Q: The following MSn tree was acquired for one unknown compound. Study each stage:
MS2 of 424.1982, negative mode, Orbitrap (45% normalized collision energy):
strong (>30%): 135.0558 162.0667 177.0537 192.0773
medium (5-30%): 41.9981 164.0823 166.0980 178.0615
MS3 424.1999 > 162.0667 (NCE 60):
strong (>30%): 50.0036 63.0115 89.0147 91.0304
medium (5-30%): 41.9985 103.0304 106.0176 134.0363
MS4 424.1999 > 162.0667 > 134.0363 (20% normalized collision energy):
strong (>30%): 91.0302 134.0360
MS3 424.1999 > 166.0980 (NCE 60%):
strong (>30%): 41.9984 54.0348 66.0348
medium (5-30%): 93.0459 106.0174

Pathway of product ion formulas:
C22H26N5O4- -(C14H18N2O3)-> C8H8N3O- -(C2H4)-> C6H4N3O-
C22H26N5O4- -(C14H14N2O3)-> C8H12N3O-
Question: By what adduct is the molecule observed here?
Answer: [M-H]-
Question: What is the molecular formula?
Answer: C22H27N5O4
Question: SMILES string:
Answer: C1CN(CCc2ccc(NC(=O)c3cc4c(=O)n(C)c(=O)n(C)c4n3C)cc2)CCO1
